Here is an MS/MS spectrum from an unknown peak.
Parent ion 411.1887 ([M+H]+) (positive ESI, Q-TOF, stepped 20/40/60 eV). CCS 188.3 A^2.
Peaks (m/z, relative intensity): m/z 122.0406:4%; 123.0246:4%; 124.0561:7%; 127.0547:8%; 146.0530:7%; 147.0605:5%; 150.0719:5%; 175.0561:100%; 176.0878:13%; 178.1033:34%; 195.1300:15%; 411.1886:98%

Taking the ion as [M+H]+, the neutral mass is 411.1887 - 1.0073 = 410.1814 Da.
Formula: C24H24F2N2O2, +2.0 ppm, RDBE 13 (one of 124 candidates at 10 ppm).
Can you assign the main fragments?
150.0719 C9H9FN+, loss of C15H16FNO2
147.0605 C10H8F+, loss of C14H17FN2O2
146.0530 C10H7F+, loss of C14H18FN2O2
127.0547 C10H7+, loss of C14H18F2N2O2
124.0561 C7H7FN+, loss of C17H18FNO2
Solution: 3-[5-(2-fluorophenyl)furan-2-yl]-N-{[1-(4-fluorophenyl)pyrrolidin-3-yl]methyl}propanamide (C24H24F2N2O2), SMILES O=C(CCc1ccc(-c2ccccc2F)o1)NCC1CCN(c2ccc(F)cc2)C1.
